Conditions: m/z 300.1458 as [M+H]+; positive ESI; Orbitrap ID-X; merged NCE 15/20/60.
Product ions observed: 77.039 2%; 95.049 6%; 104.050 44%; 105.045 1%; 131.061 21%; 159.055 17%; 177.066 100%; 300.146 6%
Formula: C15H17N5O2
Smiles: CCc1noc(CN(C)C(=O)c2cc(C)cc3cn[nH]c23)n1
